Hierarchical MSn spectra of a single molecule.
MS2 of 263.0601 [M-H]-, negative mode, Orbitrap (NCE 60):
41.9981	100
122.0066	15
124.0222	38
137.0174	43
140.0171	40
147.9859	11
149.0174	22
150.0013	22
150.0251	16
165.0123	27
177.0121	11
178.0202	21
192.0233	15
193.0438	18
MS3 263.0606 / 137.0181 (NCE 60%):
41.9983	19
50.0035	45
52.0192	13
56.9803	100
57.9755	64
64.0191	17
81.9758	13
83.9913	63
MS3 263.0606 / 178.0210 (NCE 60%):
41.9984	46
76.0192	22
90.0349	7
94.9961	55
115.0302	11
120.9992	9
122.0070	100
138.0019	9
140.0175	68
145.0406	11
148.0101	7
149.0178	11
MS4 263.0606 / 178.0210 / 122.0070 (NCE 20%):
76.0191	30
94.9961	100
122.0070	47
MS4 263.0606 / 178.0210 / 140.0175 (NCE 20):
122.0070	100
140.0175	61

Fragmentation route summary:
C11H11N4O2S-, minus C3H5N2O gives C8H6N2OS-, minus C2N gives C6H6NOS-
formula	C11H12N4O2S
smiles	NC(=O)CCNC(=O)c1ccc2nc(N)sc2c1
